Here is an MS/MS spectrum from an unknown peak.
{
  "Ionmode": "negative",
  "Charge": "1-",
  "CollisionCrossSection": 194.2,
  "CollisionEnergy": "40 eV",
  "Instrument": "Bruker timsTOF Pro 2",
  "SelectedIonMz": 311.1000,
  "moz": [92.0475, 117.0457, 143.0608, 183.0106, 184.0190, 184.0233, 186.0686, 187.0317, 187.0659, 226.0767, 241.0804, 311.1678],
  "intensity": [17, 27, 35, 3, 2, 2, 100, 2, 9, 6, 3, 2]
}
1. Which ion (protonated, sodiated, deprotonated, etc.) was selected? [M-H]-
2. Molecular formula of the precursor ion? C13H11N8O2-
3. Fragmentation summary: 186.0686 C10H8N3O-, 143.0608 C9H7N2-
4. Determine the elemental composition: C13H12N8O2
5. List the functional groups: amide, benzene ring, pyrazole
6. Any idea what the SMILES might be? NC(=O)c1cc(C(=O)NCc2nnn[nH]2)nn1-c1ccccc1
